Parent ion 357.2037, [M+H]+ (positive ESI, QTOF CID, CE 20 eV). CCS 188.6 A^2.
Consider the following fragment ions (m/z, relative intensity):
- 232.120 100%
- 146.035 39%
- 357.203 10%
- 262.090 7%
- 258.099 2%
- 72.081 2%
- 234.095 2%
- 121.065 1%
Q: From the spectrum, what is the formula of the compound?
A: C18H24N6O2
Q: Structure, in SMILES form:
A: O=C(NC1CCCCC1)N1CCN(C(=O)c2cnn3cccnc23)CC1
